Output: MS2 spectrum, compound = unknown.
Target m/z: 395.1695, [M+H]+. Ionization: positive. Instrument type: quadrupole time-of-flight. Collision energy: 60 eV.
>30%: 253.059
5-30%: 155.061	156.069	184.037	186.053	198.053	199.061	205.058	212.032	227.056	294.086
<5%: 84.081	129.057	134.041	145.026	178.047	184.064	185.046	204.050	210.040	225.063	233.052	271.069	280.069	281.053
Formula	C19H21F3N4O2
Smiles	Cc1cc(=O)c(C(=O)N(C)C2CCNCC2)nn1-c1cccc(C(F)(F)F)c1
